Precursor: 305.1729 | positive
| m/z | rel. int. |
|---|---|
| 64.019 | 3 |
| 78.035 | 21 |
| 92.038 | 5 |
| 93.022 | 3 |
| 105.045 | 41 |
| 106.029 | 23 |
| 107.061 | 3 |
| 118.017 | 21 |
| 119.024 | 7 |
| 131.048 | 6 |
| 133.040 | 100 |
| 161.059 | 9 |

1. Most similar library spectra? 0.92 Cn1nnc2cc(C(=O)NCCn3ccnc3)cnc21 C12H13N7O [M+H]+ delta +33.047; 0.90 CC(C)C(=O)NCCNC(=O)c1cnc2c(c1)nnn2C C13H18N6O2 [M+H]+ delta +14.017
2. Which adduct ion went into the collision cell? [M+H]+
3. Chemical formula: C14H20N6O2
4. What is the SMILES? Cn1nnc2cc(C(=O)NCCN3CCCOCC3)cnc21
5. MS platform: Bruker timsTOF Pro 2
6. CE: 60 eV
7. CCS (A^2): 177.1
